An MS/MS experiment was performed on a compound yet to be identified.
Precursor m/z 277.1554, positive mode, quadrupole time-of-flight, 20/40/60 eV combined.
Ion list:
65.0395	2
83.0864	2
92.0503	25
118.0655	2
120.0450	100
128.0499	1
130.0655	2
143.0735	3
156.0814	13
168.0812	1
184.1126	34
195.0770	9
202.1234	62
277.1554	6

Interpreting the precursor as [M+H]+ gives M = 277.1554 - 1.0073, i.e. 276.1481 Da.
Filtering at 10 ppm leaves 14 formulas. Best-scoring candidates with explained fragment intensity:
C15H20N2O3 +2.6 ppm, 88%
C9H21N6O2P +6.4 ppm, 41%
C8H17FN8O2 +8.2 ppm, 45%
Formula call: C15H20N2O3 | +2.6 ppm | RDBE 7
Fragments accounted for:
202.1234 C13H16NO+, loss of glycine (C2H5NO2)
195.0770 C9H11N2O3+, loss of C6H10
184.1126 C13H14N+, loss of C2H7NO3
156.0814 C11H10N+, loss of C4H11NO3
143.0735 C10H9N+, loss of C5H12NO3
120.0450 C7H6NO+, loss of C8H15NO2
92.0503 C6H6N+, loss of C9H15NO3
For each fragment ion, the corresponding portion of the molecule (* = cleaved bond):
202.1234 *C(=O)c1ccccc1NC1CCCCC1
195.0770 *Nc1ccccc1C(=O)NCC(=O)O
92.0503 *Nc1ccccc1*
The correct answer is 2-{[2-(cyclohexylamino)phenyl]formamido}acetic acid, C15H20N2O3, SMILES O=C(O)CNC(=O)c1ccccc1NC1CCCCC1.
